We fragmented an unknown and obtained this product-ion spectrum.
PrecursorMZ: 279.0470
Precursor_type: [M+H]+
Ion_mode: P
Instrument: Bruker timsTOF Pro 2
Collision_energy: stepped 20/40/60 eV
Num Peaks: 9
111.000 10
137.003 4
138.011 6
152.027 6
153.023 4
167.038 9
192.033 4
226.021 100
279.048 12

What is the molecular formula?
C12H11ClN4S
Structure, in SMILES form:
Cn1c(SCCC#N)nnc1-c1ccc(Cl)cc1
